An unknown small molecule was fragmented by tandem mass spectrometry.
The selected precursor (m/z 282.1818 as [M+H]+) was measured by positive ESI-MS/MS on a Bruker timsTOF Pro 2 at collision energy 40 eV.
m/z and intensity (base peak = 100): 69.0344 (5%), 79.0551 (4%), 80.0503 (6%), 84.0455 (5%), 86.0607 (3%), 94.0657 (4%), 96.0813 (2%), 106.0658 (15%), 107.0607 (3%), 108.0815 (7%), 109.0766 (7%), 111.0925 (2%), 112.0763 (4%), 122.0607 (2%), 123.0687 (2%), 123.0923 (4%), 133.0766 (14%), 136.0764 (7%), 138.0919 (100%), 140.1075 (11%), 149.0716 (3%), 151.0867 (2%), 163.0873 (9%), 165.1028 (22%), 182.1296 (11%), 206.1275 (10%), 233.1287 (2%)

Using [M+H]+, the arithmetic 282.1818 - 1.0073 gives 281.1745 Da for M.
Entry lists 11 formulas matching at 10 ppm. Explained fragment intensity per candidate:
C11H24FN3O4 -2.0 ppm, 5%
C14H23N3O3 +2.1 ppm, 93%
C12H25F2N3S +2.8 ppm, 2%
C8H24N7O2P +5.7 ppm, 29%
C12H20FN7 -6.8 ppm, 26%
The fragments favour C14H23N3O3 (+2.1 ppm; RDBE 5).
Proposed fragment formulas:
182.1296 C9H16N3O+, loss of C5H8O2
165.1028 C9H13N2O+, loss of C5H11NO2
163.0873 C9H11N2O+, loss of C5H13NO2
140.1075 C8H14NO+, loss of C6H10N2O2
138.0919 C8H12NO+, loss of C6H12N2O2
133.0766 C8H9N2+, loss of C6H15NO3
109.0766 C6H9N2+, loss of C8H15NO3
108.0815 C7H10N+, loss of C7H14N2O3
106.0658 C7H8N+, loss of C7H16N2O3
Identification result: 4-(5-cyclopropyl-1,2,4-oxadiazol-3-yl)-1-(2,2-dimethoxyethyl)piperidine (C14H23N3O3) with SMILES COC(CN1CCC(c2noc(C3CC3)n2)CC1)OC.
